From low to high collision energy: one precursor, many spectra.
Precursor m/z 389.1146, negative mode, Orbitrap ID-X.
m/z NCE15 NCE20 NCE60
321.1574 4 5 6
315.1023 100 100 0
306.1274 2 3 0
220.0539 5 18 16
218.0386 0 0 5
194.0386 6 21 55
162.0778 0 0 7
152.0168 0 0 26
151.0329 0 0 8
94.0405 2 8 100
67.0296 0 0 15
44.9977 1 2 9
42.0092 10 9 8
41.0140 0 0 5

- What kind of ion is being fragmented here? [M+HCOO]-
- Which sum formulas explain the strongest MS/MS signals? 152.0168 C7H6NOS-, 94.0405 C4H4N3-, 67.0296 C3H3N2-
- Identify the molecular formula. C14H16N8OS
- Molecular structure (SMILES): Cc1sc(-n2cnnn2)c(C(=O)NCCNc2ncccn2)c1C
